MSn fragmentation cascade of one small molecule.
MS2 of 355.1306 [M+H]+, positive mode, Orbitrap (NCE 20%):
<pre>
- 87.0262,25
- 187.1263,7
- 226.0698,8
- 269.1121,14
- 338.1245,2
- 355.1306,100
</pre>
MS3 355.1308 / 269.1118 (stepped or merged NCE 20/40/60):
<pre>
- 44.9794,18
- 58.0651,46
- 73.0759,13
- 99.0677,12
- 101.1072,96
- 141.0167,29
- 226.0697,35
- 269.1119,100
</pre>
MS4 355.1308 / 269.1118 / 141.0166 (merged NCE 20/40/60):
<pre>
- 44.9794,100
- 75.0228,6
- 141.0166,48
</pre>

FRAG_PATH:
C17H24FN2OS2+, minus C4H6S gives C13H18FN2OS+, minus C6H12N2O gives C7H6FS+
{"formula": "C17H23FN2OS2", "smiles": "O=C(CSc1ccc(F)cc1)N1CCCN(C2CCSC2)CC1"}
